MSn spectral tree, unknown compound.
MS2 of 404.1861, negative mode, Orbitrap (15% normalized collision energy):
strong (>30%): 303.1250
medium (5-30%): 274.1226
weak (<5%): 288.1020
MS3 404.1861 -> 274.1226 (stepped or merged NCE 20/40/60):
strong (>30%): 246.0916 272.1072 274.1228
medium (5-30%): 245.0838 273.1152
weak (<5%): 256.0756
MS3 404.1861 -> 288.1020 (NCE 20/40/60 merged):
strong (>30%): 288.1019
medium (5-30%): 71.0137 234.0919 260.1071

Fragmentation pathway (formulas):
C25H26NO4- -(C6H10O3)-> C19H16NO-
C25H26NO4- -(C6H12O2)-> C19H14NO2-
- which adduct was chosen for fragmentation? [M-H]-
- Formula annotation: C25H27NO4
- Compound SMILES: Cc1nc2ccccc2c(-c2ccc3c(c2)CCCO3)c1C(OC(C)(C)C)C(=O)O
